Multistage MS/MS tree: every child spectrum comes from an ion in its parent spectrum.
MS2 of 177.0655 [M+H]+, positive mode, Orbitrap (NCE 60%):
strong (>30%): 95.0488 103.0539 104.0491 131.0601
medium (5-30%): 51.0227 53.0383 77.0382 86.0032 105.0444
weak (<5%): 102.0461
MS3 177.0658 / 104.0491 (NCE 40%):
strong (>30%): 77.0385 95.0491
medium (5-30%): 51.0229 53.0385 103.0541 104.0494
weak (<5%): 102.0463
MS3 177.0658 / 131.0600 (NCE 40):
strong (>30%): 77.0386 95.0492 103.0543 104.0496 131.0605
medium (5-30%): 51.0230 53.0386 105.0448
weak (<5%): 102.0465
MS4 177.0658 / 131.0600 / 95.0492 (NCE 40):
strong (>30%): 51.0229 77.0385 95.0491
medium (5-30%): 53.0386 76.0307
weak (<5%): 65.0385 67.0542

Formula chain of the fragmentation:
C9H9N2O2+, minus CH2O2 gives C8H7N2+
Deduce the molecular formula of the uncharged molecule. C9H8N2O2. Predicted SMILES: O=C(O)Cn1ncc2ccccc21.
